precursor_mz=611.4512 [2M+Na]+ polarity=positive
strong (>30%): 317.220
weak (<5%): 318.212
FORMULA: C17H30N2O2
FRAGMENTS: 317.220 C17H30N2NaO2+
RDBE: 4
INSTRUMENT: Bruker timsTOF Pro 2
COLLISION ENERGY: 40 eV
CCS: 267.9
